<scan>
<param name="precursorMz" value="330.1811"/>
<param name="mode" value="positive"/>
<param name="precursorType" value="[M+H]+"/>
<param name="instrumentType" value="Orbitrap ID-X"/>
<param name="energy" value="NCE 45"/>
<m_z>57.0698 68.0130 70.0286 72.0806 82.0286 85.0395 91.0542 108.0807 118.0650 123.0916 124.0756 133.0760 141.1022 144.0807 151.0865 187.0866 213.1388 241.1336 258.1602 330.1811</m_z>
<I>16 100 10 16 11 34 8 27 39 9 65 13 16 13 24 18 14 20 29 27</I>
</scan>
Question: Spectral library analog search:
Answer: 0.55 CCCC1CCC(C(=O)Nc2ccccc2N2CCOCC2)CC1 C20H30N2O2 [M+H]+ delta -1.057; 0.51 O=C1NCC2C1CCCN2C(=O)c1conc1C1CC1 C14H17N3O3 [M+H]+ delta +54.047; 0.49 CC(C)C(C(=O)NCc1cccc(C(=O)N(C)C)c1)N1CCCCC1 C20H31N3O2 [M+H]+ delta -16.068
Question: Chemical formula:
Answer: C18H23N3O3
Question: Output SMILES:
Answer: CCCCNc1cc(=O)n(-c2ccccc2C)nc1C(=O)OCC
